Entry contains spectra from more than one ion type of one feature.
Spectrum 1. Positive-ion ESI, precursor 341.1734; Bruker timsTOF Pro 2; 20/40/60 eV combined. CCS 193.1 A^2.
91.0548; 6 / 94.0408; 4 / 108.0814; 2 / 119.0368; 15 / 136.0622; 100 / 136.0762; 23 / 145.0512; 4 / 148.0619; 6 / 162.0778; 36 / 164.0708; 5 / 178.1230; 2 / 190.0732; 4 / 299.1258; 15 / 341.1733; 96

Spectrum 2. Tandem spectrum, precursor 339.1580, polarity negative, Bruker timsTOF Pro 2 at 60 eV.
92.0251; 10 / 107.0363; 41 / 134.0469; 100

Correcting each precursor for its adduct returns 340.1661 from 341.1734 as [M+H]+; 340.1653 from 339.1580 as [M-H]-.
Q: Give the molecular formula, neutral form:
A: C17H20N6O2
Q: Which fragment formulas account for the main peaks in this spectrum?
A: from the [M+H]+ precursor, 299.1258 C14H15N6O2+, 162.0778 C7H8N5+, 136.0762 C8H10NO+, 136.0622 C5H6N5+, 119.0368 C5H3N4+
Q: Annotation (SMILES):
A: CC(C)Oc1cccc(NC(=O)C(C)n2cnc3c(N)ncnc32)c1
Q: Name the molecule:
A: 2-(6-amino-9H-purin-9-yl)-N-[3-(propan-2-yloxy)phenyl]propanamide
